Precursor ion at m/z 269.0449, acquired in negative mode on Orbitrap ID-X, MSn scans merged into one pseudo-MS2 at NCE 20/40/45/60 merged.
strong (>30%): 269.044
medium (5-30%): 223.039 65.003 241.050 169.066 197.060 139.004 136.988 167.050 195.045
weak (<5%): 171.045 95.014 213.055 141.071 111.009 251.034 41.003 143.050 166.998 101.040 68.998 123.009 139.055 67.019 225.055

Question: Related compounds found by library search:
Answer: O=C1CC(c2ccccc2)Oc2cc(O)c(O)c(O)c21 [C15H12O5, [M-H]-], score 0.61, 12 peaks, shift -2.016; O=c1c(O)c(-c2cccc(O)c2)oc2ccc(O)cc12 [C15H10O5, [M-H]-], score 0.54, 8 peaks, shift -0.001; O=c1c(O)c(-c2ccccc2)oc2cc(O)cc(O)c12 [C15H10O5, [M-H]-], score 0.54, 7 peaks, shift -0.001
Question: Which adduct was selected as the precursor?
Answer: [M-H]-
Question: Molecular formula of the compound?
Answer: C15H10O5
Question: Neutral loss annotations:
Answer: H2O (water) to 251.034; CO (carbon monoxide) to 241.050
Question: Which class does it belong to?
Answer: Flavonoids / Flavones
Question: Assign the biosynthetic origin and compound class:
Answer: Shikimates and Phenylpropanoids / Flavonoids / Flavones
Question: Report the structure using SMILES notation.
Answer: O=c1cc(-c2ccccc2)oc2c(O)c(O)cc(O)c12
Question: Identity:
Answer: Norwogonin
Question: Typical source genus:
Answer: Scutellaria
